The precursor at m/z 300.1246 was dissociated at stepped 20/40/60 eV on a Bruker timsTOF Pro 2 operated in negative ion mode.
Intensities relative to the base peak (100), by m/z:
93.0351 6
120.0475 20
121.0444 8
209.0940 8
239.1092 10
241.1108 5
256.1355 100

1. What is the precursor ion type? [M-H]-
2. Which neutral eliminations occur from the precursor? CO2 (carbon dioxide) to 256.1355
3. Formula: C17H19NO4
4. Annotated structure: COc1ccc(C(NC(=O)C2CC3C=CC2C3)C(=O)O)cc1
5. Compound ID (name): 2-({bicyclo[2.2.1]hept-5-en-2-yl}formamido)-2-(4-methoxyphenyl)acetic acid
